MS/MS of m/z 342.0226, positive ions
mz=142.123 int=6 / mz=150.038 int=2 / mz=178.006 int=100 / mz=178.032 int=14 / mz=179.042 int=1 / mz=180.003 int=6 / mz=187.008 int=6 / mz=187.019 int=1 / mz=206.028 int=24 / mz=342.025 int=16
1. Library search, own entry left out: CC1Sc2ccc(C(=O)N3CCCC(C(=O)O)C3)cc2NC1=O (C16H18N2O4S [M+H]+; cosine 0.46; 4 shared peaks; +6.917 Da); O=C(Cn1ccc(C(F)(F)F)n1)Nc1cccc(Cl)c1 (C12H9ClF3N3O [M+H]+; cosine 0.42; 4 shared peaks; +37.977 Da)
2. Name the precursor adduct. [M+Na]+
3. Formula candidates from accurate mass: C15H13NO3S2 (-1.0 ppm), C9H10ClN5O6 (+4.4 ppm), C12H15Cl2N3OS (+6.6 ppm); 75 CHNOPSFCl formulas within 10 ppm
4. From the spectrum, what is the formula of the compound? C15H13NO3S2
5. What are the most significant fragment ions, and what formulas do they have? 187.008 C10H5NOS+, 178.032 C9H8NOS+, 178.006 C7H7NaO2S+
6. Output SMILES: c1ccc(OC)c(S(=O)Cc2ncc(-c3cccs3)o2)c1
7. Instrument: Bruker timsTOF Pro 2
8. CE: 20 eV
9. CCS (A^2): 177.6
